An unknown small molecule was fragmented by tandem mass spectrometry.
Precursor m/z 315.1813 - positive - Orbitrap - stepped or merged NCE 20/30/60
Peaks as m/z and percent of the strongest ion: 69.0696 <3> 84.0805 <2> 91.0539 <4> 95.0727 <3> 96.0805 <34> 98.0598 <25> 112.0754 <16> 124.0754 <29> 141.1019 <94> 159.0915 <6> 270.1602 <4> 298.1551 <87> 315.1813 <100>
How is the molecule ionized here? [M+H]+. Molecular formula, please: C17H22N4O2. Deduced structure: NC(=O)C1CCN(CC(=O)N2N=CCC2c2ccccc2)CC1.
